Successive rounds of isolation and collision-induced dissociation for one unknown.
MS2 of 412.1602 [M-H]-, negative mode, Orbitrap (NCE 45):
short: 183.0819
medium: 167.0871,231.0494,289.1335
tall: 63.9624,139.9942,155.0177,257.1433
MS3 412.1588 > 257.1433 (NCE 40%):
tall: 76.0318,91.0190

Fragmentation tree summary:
C23H26NO4S- -(C7H7O2S)-> C16H19NO2-
Formula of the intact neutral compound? C23H27NO4S
Structure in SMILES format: CC1(CNC(=O)c2cccc(S(=O)(=O)Cc3ccccc3)c2)CCOC1C1CC1
